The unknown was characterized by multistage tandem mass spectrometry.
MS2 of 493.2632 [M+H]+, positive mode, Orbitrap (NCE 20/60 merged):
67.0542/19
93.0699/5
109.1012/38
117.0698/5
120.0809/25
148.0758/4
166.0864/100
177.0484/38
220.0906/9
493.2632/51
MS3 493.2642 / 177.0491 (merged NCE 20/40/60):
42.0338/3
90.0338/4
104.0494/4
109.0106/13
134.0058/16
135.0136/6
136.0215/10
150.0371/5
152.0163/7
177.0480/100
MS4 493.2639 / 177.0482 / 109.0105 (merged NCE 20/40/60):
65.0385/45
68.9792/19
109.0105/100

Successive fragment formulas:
C28H37N4O2S+, minus C19H28N2O2 gives C9H9N2S+
State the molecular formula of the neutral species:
C28H36N4O2S
What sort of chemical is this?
Organoheterocyclic compounds > Diazinanes > Piperazines
Suggested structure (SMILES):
O=C1C2C3CCC(C3)C2C(=O)N1CC1CCCCC1CN1CCN(c2nsc3ccccc23)CC1
Which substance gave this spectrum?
Lurasidone
